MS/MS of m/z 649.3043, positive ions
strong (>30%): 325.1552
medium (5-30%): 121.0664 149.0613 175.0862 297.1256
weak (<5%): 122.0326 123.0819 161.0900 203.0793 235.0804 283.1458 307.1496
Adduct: [2M+H]+
Neutral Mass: 324.1474
Formula: C19H20N2O3
Fragments: 325.1552 C19H21N2O3+; 175.0862 C10H11N2O+; 149.0613 C9H9O2+
Groups: amide, lactam, benzene ring
Smiles: CCOc1cccc(C(=O)Nc2ccc3c(c2)CCC(=O)N3C)c1
Instrument: Bruker timsTOF Pro 2
Collision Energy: 60 eV
Ccs: 286.4
